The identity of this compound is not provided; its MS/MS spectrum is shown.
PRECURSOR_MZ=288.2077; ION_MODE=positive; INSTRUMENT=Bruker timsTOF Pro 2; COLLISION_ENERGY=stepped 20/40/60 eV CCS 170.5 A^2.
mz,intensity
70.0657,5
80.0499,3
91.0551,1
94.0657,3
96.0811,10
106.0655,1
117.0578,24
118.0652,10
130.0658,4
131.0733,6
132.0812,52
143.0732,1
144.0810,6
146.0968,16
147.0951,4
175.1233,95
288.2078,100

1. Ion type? [M+H]+
2. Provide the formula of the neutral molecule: C17H25N3O
3. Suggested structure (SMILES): O=C(CN1CCC(c2ccccn2)CC1)N1CCCCC1
